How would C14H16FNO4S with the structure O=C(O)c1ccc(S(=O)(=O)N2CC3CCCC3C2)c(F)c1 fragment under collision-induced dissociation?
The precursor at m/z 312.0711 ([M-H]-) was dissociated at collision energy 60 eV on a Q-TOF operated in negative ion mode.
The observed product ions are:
30-100% at m/z 94.022 [C6H3F-].
5-30% at m/z 157.984 [C6H3FO2S-],75.023 [C6H3-],74.016 [C6H2-],63.962 [O2S-].
0-5% at m/z 174.059 [C7H12NO2S-],138.986 [C6H3O2S-],110.018 [C6H3FO-],94.996,64.970 [HO2S-].
